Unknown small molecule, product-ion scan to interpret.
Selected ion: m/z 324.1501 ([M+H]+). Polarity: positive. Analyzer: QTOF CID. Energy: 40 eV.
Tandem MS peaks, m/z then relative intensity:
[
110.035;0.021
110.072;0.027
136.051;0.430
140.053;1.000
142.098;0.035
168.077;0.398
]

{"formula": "C14H21N5O2S", "smiles": "COCCn1ccc(NC(=O)NC(C)(C)c2nc(C)cs2)n1", "name": "3-[1-(2-methoxyethyl)-1H-pyrazol-3-yl]-1-[2-(4-methyl-1,3-thiazol-2-yl)propan-2-yl]urea"}
